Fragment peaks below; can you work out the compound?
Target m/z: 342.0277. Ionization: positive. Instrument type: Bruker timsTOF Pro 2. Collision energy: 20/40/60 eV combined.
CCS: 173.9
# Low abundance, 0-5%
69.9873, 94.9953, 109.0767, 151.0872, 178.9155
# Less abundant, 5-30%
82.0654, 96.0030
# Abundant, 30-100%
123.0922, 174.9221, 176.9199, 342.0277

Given [M+H]+, one obtains M = 342.0277 - 1.0073 = 341.0204 Da.
The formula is C13H16BrN3OS (+2.0 ppm, RDBE 7).
Taking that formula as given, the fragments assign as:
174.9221 C5H4BrS+, loss of C8H13N3O
151.0872 C8H11N2O+, loss of C5H6BrNS
123.0922 C7H11N2+, loss of C6H6BrNOS
96.0030 C5H4S+, loss of C8H13BrN3O
94.9953 C5H3S+, loss of C8H14BrN3O
Fragment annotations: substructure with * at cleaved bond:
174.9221 *Cc1cc(Br)cs1
151.0872 *C(=O)Cc1c(C)nn(C)c1C
123.0922 *Cc1c(C)nn(C)c1C
96.0030 *Cc1cc(*)cs1
On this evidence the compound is N-[(4-bromothiophen-2-yl)methyl]-2-(1,3,5-trimethyl-1H-pyrazol-4-yl)acetamide (C13H16BrN3OS), SMILES Cc1nn(C)c(C)c1CC(=O)NCc1cc(Br)cs1.
